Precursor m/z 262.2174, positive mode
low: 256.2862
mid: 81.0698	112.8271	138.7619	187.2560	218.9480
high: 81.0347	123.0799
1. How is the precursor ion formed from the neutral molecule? [M+H-CH3OH]+
2. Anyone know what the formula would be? C18H31NO2
3. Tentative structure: COCCC1(CNC(=O)C2C3CCCCC32)CCCCC1
4. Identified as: N-{[1-(2-methoxyethyl)cyclohexyl]methyl}bicyclo[4.1.0]heptane-7-carboxamide
5. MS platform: Bruker timsTOF Pro 2
6. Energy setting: 40 eV
7. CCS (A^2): 168.9
